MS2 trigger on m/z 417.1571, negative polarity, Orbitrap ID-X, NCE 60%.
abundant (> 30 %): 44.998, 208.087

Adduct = [M+HCOO]-
Candidate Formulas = C14H22ClFN8O (0.0 ppm), C22H20N4O2 (+0.7 ppm), C18H25FO7 (+1.3 ppm), C14H24F4N4OS (-4.8 ppm); 45 CHNOPSFCl formulas within 5 ppm
Formula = C22H20N4O2
Smiles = c1cccc(NC(=O)NCc2ccc(OC)cc2)c1-c1cn2ccccc2n1
